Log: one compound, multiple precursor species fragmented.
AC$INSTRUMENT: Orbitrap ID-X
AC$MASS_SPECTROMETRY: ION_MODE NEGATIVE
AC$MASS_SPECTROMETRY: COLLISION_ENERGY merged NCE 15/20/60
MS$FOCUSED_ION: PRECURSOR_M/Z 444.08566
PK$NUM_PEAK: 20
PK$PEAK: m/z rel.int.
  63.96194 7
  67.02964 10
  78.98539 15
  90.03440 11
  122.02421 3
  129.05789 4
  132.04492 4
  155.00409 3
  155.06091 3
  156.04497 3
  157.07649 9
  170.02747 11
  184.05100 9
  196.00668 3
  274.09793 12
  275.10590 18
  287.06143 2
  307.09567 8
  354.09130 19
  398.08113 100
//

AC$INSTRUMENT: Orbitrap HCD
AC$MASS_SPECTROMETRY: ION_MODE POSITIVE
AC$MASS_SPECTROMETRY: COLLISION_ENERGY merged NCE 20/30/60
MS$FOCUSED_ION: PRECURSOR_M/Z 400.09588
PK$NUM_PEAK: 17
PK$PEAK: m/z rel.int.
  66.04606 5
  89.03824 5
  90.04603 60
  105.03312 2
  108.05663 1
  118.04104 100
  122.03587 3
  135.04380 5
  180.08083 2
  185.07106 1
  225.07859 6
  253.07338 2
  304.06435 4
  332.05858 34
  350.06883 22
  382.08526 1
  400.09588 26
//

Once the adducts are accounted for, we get 399.0875 from 444.08566 as [M+HCOO]-, 399.0886 from 400.09588 as [M+H]+.
Predicted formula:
C19H17N3O5S
Which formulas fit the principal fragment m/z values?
from the [M+HCOO]- precursor, 398.08113 C19H16N3O5S-, 354.09130 C18H16N3O3S-, 274.09793 C17H12N3O-, 170.02747 C7H8NO2S-, 78.98539 CH3O2S-
Which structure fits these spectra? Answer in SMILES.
CS(=O)(=O)c1cc(NC(=O)c2ccc(Cn3cccn3)cc2)cc(C(=O)O)c1
